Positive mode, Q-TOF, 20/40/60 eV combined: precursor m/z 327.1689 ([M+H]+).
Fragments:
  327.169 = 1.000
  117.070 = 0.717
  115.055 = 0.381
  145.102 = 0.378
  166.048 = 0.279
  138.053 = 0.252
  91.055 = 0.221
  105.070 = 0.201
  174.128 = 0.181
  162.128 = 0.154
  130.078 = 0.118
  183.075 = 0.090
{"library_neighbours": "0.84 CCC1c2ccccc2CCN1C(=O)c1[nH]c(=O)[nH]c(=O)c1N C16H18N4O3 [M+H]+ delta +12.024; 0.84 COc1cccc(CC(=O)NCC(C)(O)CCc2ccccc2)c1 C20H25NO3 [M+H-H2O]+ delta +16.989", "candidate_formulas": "C14H22F4N2O2 (-0.4 ppm), C13H23N6O2P (-1.2 ppm), C17H21F3N2O (+3.1 ppm), C10H18F4N8 (+7.9 ppm), C14H22N4O5 (+8.0 ppm); 39 CHNOPSFCl formulas within 10 ppm", "formula": "C17H21F3N2O", "precursor_ion": "C17H22F3N2O+", "fragments": "174.128 C12H16N+, 166.048 C6H7F3NO+, 145.102 C11H13+, 138.053 C5H7F3N+, 117.070 C9H9+, 115.055 C9H7+, 105.070 C8H9+, 91.055 C7H7+", "smiles": "Cc1ccccc1C1(CNC(=O)C2CNCC2C(F)(F)F)CC1"}
